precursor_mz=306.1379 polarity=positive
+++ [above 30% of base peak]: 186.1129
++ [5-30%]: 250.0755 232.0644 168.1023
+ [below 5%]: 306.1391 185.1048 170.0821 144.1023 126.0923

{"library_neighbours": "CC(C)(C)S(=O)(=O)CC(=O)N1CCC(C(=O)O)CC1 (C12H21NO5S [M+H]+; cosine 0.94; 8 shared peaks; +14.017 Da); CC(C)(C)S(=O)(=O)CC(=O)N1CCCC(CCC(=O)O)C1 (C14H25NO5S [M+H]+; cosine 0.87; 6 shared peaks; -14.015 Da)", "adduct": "[M+H]+", "formula": "C13H23NO5S", "smiles": "CC(C)(C)S(=O)(=O)CC(=O)N1CCC(CC(=O)O)CC1", "instrument": "Bruker timsTOF Pro 2", "collision_energy": "20 eV", "ccs": "171.3"}
